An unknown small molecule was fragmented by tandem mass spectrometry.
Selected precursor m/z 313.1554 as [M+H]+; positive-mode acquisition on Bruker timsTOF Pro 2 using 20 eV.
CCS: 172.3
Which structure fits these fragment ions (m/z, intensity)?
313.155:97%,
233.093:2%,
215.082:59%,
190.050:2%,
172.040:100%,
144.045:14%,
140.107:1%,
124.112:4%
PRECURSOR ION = C18H21N2O3+
FORMULA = C18H20N2O3
RDBE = 10
SMILES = c1ccc2c(=O)[nH]c(C(=O)N3CCOC4CCCCC43)cc2c1
